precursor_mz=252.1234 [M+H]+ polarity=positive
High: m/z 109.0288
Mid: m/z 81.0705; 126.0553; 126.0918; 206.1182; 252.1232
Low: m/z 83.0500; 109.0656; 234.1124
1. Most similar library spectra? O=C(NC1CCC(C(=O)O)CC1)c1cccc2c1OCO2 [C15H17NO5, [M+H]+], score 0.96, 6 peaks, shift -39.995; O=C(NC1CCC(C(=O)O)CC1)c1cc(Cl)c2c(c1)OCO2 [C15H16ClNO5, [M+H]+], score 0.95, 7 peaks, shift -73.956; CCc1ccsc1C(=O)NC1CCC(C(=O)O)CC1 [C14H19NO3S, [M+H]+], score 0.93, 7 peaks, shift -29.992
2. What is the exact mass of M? 251.1158
3. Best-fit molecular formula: C13H17NO4
4. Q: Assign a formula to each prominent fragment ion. 206.1182 C12H16NO2+; 126.0918 C7H12NO+; 126.0553 C6H8NO2+; 109.0288 C6H5O2+; 81.0705 C6H9+
5. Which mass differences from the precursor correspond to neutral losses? CH2O2 (formic acid (or H2O + CO)) to 206.1182
6. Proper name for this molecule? 4-(2-methylfuran-3-amido)cyclohexane-1-carboxylic acid
7. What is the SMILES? Cc1occc1C(=O)NC1CCC(C(=O)O)CC1
8. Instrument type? Bruker timsTOF Pro 2
9. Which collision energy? 20 eV
10. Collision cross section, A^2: 157.9
